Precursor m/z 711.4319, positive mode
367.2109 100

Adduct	[2M+Na]+
Formula	C19H28N4O2
Precursor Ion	C38H56N8NaO4+
Fragments	367.2109 C19H28N4NaO2+
Instrument	Bruker timsTOF Pro 2
Collision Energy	40 eV
Ccs	277.7
